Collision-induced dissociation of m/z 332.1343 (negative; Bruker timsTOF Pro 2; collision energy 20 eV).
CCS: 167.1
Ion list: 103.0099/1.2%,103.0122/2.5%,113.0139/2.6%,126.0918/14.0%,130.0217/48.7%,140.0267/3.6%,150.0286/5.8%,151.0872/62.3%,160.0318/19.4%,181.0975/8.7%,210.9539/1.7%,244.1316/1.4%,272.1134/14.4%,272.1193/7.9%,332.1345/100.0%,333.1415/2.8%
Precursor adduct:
[M-H]-
If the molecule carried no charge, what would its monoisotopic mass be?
333.1413
Which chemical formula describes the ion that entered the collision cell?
C13H17F3N5O2-
Formula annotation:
C13H18F3N5O2
Count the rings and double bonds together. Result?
6
Substructures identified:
amide; lactam; trifluoromethyl
Annotated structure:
CN1CCCCC(C(=O)NCC(n2cncn2)C(F)(F)F)C1=O
